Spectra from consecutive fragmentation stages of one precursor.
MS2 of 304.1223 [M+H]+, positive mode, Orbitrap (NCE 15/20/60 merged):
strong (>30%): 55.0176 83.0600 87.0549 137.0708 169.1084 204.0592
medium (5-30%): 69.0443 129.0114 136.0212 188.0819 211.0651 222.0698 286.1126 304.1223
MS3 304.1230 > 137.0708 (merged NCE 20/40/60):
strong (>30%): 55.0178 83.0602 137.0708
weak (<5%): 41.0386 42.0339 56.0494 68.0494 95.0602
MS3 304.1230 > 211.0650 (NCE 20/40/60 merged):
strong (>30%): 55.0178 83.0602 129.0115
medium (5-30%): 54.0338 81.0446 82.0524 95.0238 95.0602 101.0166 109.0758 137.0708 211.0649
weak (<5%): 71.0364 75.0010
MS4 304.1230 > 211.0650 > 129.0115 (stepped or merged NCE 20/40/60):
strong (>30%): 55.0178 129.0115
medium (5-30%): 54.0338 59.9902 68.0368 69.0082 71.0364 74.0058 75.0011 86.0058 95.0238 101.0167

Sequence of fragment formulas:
C14H18N5OS+ -(C7H9N3S)-> C7H9N2O+
C14H18N5OS+ -(C6H7N)-> C8H11N4OS+ -(C4H6N2)-> C4H5N2OS+
FORMULA: C14H17N5OS
SMILES: Cc1cnn(CCC(=O)NNC(=S)Nc2ccccc2)c1
NAME: 2-[3-(4-methyl-1H-pyrazol-1-yl)propanoyl]-N-phenylhydrazinecarbothioamide
